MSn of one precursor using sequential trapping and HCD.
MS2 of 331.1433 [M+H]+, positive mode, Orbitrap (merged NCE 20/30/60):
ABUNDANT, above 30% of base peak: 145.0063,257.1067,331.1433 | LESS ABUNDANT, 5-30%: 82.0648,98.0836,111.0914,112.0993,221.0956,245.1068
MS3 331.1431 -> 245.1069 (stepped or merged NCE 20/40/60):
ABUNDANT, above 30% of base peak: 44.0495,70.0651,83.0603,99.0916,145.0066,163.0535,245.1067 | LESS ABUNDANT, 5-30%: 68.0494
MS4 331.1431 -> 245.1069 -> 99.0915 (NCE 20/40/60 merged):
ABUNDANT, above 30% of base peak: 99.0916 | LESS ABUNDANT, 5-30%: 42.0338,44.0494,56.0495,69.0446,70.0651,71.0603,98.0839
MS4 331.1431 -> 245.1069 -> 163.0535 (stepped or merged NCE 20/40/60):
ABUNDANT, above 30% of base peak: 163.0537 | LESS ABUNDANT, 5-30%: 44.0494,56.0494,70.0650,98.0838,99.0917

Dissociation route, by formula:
C13H23N4O4S+ -(C4H6O2)-> C9H17N4O2S+ -(C4H6N2O2S)-> C5H11N2+
C13H23N4O4S+ -(C4H6O2)-> C9H17N4O2S+ -(C4H6N2)-> C5H11N2O2S+
{"formula": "C13H22N4O4S", "smiles": "O=S(=O)(c1cnn(C)c1)N1CCCN(C(=O)COCC)CC1"}
